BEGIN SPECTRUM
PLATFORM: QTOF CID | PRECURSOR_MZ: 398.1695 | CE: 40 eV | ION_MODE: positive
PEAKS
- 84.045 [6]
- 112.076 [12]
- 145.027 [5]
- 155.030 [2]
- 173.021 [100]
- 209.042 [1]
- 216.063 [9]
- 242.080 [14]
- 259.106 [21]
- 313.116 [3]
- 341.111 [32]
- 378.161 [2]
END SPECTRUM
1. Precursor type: [M+H]+
2. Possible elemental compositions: C19H22F3N3O3 (+2.3 ppm), C23H25FNO2P (+3.9 ppm), C9H26ClF2N9O2S (+8.9 ppm); 108 CHNOPSFCl formulas within 10 ppm
3. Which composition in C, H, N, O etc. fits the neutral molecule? C19H22F3N3O3
4. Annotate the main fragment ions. 341.111 C16H16F3N2O3+, 259.106 C12H14F3N2O+, 216.063 C10H9F3NO+, 173.021 C8H4F3O+, 112.076 C6H10NO+
5. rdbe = 9
6. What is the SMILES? CCN1CC(C(=O)N2CCN(C(=O)c3cccc(C(F)(F)F)c3)CC2)CC1=O
